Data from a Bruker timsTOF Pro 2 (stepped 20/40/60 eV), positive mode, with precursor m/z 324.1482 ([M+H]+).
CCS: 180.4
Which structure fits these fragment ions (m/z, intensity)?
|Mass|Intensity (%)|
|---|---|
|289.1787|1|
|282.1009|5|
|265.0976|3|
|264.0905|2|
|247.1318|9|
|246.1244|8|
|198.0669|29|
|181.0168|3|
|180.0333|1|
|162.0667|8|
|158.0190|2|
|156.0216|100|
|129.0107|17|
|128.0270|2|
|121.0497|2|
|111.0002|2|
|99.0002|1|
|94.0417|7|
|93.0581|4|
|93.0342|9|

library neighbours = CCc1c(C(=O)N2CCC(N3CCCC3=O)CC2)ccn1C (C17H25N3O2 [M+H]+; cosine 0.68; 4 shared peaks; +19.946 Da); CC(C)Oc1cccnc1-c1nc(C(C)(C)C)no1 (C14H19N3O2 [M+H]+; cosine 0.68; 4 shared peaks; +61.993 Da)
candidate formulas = C13H23ClFN3O3 (-0.8 ppm), C16H22ClN3O2 (+2.7 ppm), C10H21N5O7 (-9.8 ppm); 36 CHNOPSFCl formulas within 10 ppm
formula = C16H22ClN3O2
rdbe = 7
smiles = CC(C)Oc1c(Cl)cccc1NCc1noc(C(C)(C)C)n1
